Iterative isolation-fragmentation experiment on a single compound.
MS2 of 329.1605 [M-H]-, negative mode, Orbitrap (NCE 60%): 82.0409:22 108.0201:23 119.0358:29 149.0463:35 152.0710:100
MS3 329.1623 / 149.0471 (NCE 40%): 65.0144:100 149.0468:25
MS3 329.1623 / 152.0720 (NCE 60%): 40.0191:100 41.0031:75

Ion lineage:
C17H21N4O3-, minus C11H16O2 gives C6H5N4O-
C17H21N4O3-, minus C9H11N3O gives C8H10NO2-
{"formula": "C17H22N4O3", "smiles": "CC(C1CC1)n1nccc1NC(=O)c1coc(C2CCOCC2)n1", "name": "N-[1-(1-cyclopropylethyl)-1H-pyrazol-5-yl]-2-(oxan-4-yl)-1,3-oxazole-4-carboxamide"}
